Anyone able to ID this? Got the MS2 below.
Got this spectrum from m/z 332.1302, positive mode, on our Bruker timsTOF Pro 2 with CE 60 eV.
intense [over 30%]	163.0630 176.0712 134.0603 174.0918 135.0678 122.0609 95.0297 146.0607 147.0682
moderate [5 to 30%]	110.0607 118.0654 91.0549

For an [M+H]+ ion, the uncharged species has mass 332.1302 - 1.0073 = 331.1229 Da.
Accurate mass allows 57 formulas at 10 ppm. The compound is C18H18FNO4 (+2.8 ppm, 10 rings plus double bonds).
Formulas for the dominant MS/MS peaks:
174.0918 C11H12NO+, loss of C7H7FO3
163.0630 C9H9NO2+, loss of C9H10FO2
147.0682 C9H9NO+, loss of C9H10FO3
135.0678 C8H9NO+, loss of C10H10FO3
134.0603 C8H8NO+, loss of C10H11FO3
118.0654 C8H8N+, loss of C10H11FO4
95.0297 C6H4F+, loss of C12H15NO4
Which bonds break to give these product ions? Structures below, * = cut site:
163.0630 *Oc1ccc2c(c1)NC(=O)CC2
147.0682 *c1ccc2c(c1)NC(=O)CC2
95.0297 *c1ccc(F)cc1
Everything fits 7-[3-(4-fluorophenoxy)-2-hydroxypropoxy]-1,2,3,4-tetrahydroquinolin-2-one, C18H18FNO4, SMILES c12ccc(OCC(O)COc3ccc(F)cc3)cc1NC(=O)CC2.
